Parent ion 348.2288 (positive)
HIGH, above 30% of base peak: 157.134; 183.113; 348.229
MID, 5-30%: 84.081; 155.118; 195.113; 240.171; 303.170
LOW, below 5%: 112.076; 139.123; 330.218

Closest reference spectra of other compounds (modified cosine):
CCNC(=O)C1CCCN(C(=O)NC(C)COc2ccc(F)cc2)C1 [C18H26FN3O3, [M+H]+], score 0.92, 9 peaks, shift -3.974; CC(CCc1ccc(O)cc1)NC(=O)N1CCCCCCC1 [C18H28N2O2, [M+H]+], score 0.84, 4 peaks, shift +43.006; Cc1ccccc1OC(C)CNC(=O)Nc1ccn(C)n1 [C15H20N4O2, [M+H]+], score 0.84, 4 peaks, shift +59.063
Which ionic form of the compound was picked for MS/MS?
[M+H]+
Enter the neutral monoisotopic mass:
347.2209
So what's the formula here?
C19H29N3O3
Can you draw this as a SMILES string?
CCNC(=O)C1CCCN(C(=O)NC(C)COc2cccc(C)c2)C1
Instrument:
Bruker timsTOF Pro 2
CE:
20 eV
Collision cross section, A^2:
187.6
